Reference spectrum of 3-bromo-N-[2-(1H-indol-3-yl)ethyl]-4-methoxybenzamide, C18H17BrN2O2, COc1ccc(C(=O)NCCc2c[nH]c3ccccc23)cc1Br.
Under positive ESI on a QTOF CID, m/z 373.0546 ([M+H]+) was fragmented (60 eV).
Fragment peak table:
Dominant [above 30% of base peak]: m/z 78.046 [C6H6+]	143.073 [C10H9N+]	144.081 [C10H10N+]	154.949 [C6H4Br+]	169.937 [C6H3BrO+]
